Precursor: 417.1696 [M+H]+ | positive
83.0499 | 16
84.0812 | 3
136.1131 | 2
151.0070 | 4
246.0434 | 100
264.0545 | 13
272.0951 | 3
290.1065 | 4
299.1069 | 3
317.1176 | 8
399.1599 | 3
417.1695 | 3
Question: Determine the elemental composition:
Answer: C21H25ClN4O3
Question: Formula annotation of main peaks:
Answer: 399.1599 C21H24ClN4O2+, 246.0434 C12H9ClN3O+, 83.0499 C5H7O+
Question: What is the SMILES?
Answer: C1CC2(CO1)CN(C(=O)c1nc(C3CC3)n(-c3ccccc3Cl)n1)CC(C)(C)O2
Question: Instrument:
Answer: Bruker timsTOF Pro 2
Question: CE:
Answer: 40 eV
Question: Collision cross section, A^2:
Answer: 198.8
